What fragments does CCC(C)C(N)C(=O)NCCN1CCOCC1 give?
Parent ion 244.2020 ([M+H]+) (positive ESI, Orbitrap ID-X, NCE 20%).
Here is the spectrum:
Tall, >30%: 244.2024, 157.1337, 86.0965. Medium, 5-30%: 72.0444. Short, <5%: 131.1181.
